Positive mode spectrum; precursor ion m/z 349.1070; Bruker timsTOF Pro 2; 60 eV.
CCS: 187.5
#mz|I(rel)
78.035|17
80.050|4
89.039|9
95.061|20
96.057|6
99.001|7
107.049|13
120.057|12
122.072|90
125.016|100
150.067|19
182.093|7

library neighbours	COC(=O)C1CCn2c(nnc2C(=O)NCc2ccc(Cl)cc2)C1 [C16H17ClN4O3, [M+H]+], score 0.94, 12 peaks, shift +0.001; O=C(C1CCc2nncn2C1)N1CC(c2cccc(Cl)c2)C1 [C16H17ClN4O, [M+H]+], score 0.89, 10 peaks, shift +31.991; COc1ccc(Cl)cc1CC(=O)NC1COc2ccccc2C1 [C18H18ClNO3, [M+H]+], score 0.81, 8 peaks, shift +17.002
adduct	[M+H]+
formula	C16H17ClN4O3
precursor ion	C16H18ClN4O3+
smiles	c1cc(CNC(=O)c2nnc3n2CC(C(=O)OC)CC3)ccc1Cl
